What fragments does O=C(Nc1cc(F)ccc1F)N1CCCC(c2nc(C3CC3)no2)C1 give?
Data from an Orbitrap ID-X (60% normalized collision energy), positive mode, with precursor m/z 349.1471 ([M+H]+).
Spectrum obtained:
strong (>30%): 67.054 84.080 95.060 109.039
medium (5-30%): 41.038 42.034 53.002 53.038 56.049 68.049 69.033 82.028 82.065 94.065 109.076 110.060
